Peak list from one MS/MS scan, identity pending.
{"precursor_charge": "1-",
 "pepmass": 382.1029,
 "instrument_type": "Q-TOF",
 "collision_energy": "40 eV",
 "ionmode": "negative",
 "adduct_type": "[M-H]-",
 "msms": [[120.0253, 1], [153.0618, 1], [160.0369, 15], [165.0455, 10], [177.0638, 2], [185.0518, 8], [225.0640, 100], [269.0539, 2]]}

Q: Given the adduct [M-H]-, what is the neutral mass? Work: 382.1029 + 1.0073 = 383.1102 Da.
Elemental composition C17H16F3N3O4 (+2.3 ppm, RDBE 10), picked from 135 formulas within 10 ppm.
Subformula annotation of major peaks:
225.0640 C11H8F3N2-, loss of C6H7NO4
185.0518 C11H6FN2-, loss of C6H9F2NO4
165.0455 C11H5N2-, loss of C6H10F3NO4
Substructures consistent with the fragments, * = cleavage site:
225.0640 *c1cnn(-c2cccc(C(F)(F)F)c2)c1C
So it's Cc1c(C(=O)N2CCOCC2C(=O)O)cnn1-c1cccc(C(F)(F)F)c1, which fits C17H16F3N3O4.
